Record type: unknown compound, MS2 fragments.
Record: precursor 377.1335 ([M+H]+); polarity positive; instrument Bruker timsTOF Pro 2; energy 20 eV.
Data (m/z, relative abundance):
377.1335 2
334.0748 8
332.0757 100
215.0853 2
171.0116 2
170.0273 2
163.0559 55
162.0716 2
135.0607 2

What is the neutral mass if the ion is [M+H]+? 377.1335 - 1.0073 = 376.1262 Da.
Of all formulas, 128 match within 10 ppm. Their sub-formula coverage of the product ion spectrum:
C13H21ClN6O5 +0.1 ppm, 97%
C12H21N6O6P +0.5 ppm, 97%
C19H21FN2O3S +1.4 ppm, 94%
No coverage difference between C19H21FN2O3S and C13H21ClN6O5 was observed; formula = C19H21FN2O3S (+1.4 ppm, RDBE 10).
Main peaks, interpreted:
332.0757 C17H15FNO3S+, loss of dimethylamine or ethylamine (C2H7N)
163.0559 C10H8FO+, loss of C9H14N2O2S
Bond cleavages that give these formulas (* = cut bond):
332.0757 *S(=O)(=O)c1ccccc1CNC(=O)C1CC1c1ccccc1F
163.0559 *C(=O)C1CC1c1ccccc1F
Structure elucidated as CN(C)S(=O)(=O)c1ccccc1CNC(=O)C1CC1c1ccccc1F; its formula is C19H21FN2O3S.
